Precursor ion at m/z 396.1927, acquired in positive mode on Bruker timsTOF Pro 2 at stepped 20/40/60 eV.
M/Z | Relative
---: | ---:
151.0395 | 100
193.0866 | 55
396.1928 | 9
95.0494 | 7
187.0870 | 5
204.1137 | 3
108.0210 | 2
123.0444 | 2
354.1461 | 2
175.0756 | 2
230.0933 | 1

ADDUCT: [M+H]+
NEUTRAL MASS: 395.1845
FORMULA: C22H25N3O4
RDBE: 12
GROUPS: amide, methoxy, benzene ring
SMILES: COc1ccc(C(=O)NC(C)Cn2ncc3ccccc3c2=O)c(OC(C)C)c1
